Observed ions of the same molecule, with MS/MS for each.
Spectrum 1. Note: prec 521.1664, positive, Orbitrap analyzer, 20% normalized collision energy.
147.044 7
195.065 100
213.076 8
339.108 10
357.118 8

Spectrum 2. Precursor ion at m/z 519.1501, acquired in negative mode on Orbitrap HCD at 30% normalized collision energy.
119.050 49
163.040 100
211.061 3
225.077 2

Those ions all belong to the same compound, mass 520.1591 from 521.1664 as [M+H]+; 520.1574 from 519.1501 as [M-H]-.
Neutral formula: C25H28O12
Label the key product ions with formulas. from the [M+H]+ precursor, 357.118 C16H21O9+; 339.108 C16H19O8+; 213.076 C10H13O5+; 195.065 C10H11O4+; 147.044 C9H7O2+
What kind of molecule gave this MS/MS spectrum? Hydrolyzable tannins
Tentative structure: COc1cc(C(=O)OCC2OC(Oc3ccccc3C=CC(=O)O)C(O)C(O)C2O)cc(OC)c1OC
